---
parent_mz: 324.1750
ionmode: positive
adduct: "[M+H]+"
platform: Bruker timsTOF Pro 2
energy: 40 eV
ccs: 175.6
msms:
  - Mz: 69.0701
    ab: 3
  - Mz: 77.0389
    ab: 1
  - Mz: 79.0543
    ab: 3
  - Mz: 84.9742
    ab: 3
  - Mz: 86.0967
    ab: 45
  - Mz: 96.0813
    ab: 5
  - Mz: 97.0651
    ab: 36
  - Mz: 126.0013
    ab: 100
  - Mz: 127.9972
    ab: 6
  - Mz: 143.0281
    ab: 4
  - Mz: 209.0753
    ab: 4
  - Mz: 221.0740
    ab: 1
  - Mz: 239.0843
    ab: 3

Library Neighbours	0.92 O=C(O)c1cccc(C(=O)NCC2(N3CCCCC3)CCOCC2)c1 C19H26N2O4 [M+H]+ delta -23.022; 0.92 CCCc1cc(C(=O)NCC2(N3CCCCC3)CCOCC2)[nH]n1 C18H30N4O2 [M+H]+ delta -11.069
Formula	C16H25N3O2S
Smiles	Cc1nscc1C(=O)NCC1(N2CCCCC2)CCOCC1
